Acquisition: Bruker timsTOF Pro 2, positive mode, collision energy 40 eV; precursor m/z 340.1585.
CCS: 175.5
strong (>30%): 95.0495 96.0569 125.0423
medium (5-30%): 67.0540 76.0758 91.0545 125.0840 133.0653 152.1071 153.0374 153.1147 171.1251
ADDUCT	[M+H]+
FORMULA	C17H25NO4S
RDBE	6
NAME	1-(2,5-dimethylbenzenesulfonyl)-N-(3-hydroxypropyl)cyclopentane-1-carboxamide
SMILES	O=C(NCCCO)C1(S(=O)(=O)c2cc(C)ccc2C)CCCC1
